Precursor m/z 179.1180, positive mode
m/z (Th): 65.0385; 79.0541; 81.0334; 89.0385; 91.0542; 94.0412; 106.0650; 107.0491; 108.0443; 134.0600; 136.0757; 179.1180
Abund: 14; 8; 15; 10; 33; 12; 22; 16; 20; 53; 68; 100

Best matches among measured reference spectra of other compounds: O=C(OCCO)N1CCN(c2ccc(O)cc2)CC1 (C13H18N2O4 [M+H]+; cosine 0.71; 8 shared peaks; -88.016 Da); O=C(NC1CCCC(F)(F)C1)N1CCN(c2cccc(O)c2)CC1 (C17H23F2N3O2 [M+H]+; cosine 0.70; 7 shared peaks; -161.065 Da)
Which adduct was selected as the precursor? [M+H]+
What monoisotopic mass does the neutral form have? 178.1106
Formula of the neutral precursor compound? C10H14N2O
Fragment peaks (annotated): 136.0757 C8H10NO+, 134.0600 C8H8NO+, 106.0650 C7H8N+
Which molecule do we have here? 1-(4-Hydroxyphenyl)piperazine
Annotated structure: Oc1ccc(N2CCNCC2)cc1
Which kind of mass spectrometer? Orbitrap ID-X, MSn scans merged into one pseudo-MS2
Which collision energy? merged NCE 20/40/45/60
